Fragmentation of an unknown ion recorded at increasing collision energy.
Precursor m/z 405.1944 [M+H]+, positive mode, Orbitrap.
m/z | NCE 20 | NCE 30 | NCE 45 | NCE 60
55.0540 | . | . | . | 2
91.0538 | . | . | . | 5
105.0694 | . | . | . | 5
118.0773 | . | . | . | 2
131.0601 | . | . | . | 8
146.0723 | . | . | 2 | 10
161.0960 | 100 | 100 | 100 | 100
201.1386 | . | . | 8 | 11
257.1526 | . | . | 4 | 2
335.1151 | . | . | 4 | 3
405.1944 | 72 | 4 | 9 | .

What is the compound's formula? C20H28N4O3S. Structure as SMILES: Cn1cc(S(=O)(=O)N2CCCN(C(=O)c3ccc(C(C)(C)C)cc3)CC2)cn1.
